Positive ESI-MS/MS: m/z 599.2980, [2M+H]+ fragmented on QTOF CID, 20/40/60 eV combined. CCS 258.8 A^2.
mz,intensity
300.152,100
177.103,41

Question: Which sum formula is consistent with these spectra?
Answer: C14H19F2N3O2
Question: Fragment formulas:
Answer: 300.152 C14H20F2N3O2+; 177.103 C10H13N2O+
Question: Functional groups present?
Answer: amide; alcohol; pyrazole
Question: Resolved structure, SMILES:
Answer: O=C(c1cc(C2CCCCC2)n[nH]1)N1CC(O)(C(F)F)C1
